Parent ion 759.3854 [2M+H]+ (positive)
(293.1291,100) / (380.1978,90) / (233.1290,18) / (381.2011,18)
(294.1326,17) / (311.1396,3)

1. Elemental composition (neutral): C22H25N3O3
2. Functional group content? amide, aniline nitrogen, benzene ring, morpholine
3. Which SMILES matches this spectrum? Cc1ccc(C(=O)N2CCOCC2)cc1NCC(=O)N1CCc2ccccc21
4. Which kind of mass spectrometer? Bruker timsTOF Pro 2
5. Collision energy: 40 eV
6. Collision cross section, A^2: 271.1
